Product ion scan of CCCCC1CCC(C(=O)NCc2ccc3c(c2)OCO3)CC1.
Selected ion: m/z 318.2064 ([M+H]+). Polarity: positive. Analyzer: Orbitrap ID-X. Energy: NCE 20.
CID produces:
mz <- c(83.0853, 132.0807, 135.0440, 139.1481, 167.1432, 168.1748, 318.2074)
RelativeIntensity <- c(6, 3, 100, 12, 7, 6, 4)
label <- c("C6H11+", "C9H10N+", "C8H7O2+", "C10H19+", "C11H19O+", "C11H22N+", "C19H28NO3+")
